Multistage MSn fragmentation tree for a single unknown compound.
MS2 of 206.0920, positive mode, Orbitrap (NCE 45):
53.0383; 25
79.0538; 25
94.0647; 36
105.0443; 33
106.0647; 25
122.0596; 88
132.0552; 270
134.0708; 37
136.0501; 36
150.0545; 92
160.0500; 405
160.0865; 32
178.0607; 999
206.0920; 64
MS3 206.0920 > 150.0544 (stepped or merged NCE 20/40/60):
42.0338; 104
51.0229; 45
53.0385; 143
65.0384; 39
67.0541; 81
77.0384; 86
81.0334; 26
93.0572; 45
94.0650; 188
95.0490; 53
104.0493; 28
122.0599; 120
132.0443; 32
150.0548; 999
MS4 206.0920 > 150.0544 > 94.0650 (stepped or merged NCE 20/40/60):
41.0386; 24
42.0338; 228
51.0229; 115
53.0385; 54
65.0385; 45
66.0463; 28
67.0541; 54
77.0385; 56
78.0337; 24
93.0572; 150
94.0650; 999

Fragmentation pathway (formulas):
C10H12N3O2+ -(C2H4N2)-> C8H8NO2+ -(C2O2)-> C6H8N+
{"adduct": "[M+H]+", "formula": "C10H11N3O2", "smiles": "CCn1ncc2cc(C(=O)O)c(C)nc21"}
